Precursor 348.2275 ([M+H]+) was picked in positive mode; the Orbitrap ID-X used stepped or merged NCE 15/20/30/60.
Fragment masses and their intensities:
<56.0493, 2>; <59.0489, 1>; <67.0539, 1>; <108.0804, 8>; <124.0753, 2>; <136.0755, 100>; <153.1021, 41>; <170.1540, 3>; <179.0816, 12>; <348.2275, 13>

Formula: C19H29N3O3
Smiles: Cc1ccc(CNC(=O)NC2CCC3(CCOCC3)CC2)c(=O)n1C
